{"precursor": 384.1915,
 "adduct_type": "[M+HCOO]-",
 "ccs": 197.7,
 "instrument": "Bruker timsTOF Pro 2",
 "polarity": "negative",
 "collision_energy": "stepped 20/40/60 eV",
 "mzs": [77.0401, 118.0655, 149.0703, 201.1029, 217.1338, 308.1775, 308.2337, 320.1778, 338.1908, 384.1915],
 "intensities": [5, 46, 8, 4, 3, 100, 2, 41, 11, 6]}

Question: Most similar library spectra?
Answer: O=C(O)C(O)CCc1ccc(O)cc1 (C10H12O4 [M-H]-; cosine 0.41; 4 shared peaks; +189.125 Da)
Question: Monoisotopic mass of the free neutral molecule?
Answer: 339.1947
Question: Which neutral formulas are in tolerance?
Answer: C13H30FN5S2 (+1.9 ppm), C18H24F3N3 (+3.1 ppm), C20H25N3O2 (-4.1 ppm), C15H31ClFN3S (+6.4 ppm), C15H33NO3S2 (+9.2 ppm); 27 CHNOPSFCl formulas within 10 ppm
Question: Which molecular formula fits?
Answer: C20H25N3O2
Question: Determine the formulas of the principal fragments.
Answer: 338.1908 C20H24N3O2-, 320.1778 C20H22N3O-, 308.1775 C19H22N3O-, 149.0703 C8H9N2O-, 118.0655 C8H8N-
Question: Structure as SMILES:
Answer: O=C(NCCN1CCc2ccccc2C1)NC(CO)c1ccccc1
